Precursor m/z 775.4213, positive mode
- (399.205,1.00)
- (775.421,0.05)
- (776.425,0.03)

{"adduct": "[2M+Na]+", "formula": "C24H28N2O2", "fragments": "399.205 C24H28N2NaO2+", "instrument": "Bruker timsTOF Pro 2", "collision_energy": "stepped 20/40/60 eV", "ccs": "280.1"}
